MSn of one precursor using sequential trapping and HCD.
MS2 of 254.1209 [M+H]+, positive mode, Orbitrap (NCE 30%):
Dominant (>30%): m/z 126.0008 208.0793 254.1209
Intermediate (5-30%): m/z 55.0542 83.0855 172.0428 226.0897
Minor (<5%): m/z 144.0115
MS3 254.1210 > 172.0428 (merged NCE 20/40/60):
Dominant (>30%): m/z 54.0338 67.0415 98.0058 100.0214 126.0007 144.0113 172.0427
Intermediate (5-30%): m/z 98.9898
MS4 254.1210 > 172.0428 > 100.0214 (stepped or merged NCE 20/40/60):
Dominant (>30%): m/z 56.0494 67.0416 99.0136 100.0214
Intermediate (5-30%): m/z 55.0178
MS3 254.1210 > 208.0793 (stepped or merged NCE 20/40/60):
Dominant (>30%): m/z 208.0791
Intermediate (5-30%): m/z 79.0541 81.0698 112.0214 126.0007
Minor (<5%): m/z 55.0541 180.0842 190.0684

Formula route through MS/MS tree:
C13H20NO2S+ -(C6H10)-> C7H10NO2S+ -(C3H4O2)-> C4H6NS+
C13H20NO2S+ -(C2H6O)-> C11H14NOS+
Q: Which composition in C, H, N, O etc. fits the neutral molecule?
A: C13H19NO2S
Q: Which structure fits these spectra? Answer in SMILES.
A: CCOC(=O)c1c(C2CCCCC2)csc1N
